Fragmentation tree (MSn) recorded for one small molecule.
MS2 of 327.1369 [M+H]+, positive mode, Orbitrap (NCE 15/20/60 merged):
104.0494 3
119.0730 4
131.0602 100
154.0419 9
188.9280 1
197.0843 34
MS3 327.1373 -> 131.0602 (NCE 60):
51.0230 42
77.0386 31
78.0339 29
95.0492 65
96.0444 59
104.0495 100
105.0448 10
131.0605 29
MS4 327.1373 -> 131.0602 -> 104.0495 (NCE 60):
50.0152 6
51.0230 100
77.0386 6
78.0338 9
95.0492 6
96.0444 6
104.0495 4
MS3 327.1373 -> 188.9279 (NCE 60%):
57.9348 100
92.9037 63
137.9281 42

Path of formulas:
C18H20ClN4+ -(C10H13ClN2)-> C8H7N2+ -(CHN)-> C7H6N+
1. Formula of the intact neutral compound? C18H19ClN4
2. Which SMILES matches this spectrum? Clc1ccc(N2CCN(Cc3c[nH]c4ncccc34)CC2)cc1
